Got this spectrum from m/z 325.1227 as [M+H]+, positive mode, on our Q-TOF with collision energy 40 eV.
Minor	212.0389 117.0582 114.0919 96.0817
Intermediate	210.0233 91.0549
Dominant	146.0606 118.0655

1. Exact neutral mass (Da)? 324.1144
2. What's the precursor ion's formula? C15H21N2O4S+
3. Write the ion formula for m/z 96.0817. C6H10N+
4. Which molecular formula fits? C15H20N2O4S
5. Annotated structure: CC1CN(S(=O)(=O)c2ccc3c(c2)C(=O)NCC3)CC1CO
